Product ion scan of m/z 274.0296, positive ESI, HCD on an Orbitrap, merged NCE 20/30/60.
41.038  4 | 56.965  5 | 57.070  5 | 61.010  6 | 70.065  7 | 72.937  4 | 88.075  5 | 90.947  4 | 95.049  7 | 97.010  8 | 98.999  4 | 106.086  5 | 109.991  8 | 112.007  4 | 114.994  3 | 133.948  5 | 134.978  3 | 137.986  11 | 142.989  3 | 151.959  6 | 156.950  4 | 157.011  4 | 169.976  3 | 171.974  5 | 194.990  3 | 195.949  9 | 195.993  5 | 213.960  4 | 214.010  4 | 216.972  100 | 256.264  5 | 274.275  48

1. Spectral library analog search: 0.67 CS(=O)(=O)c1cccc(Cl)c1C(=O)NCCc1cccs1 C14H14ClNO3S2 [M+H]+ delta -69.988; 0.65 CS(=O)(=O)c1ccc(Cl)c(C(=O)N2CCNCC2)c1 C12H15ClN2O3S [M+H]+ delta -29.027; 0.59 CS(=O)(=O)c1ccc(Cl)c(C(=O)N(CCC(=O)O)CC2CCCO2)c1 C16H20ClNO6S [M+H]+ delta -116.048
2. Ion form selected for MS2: [M+H]+
3. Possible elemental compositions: C9H14ClF2NS2 (-0.4 ppm), C11H12ClNO3S (-1.2 ppm), C6H13Cl2N5OS (+2.0 ppm), C12H7F4NS (-4.4 ppm), C11H10Cl2FN3 (-4.6 ppm); 21 CHNOPSFCl formulas within 5 ppm
4. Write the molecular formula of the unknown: C11H12ClNO3S
5. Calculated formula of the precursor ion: C11H13ClNO3S+
6. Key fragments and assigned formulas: 216.972 C8H6ClO3S+, 171.974 C7H5ClOS+, 137.986 C7H3ClO+
7. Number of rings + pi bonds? 6
8. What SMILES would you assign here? CS(=O)(=O)c1cc(C(=O)NC2CC2)ccc1Cl
